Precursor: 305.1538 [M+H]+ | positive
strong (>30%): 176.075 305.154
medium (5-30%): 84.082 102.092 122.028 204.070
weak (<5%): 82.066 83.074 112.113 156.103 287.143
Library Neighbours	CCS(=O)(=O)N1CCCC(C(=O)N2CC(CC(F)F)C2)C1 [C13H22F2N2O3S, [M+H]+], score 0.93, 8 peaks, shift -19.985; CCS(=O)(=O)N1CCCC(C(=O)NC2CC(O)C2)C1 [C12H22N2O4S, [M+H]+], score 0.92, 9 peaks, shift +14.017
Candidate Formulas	C13H24N2O4S (+2.8 ppm), C8H22F2N6O2S (-9.1 ppm), C17H16N6 (+9.5 ppm); 29 CHNOPSFCl formulas within 10 ppm
Formula	C13H24N2O4S
Precursor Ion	C13H25N2O4S+
Smiles	CCS(=O)(=O)N1CCCC(C(=O)N2CC(C(C)O)C2)C1
Instrument	Bruker timsTOF Pro 2
Collision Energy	stepped 20/40/60 eV
Ccs	166.2
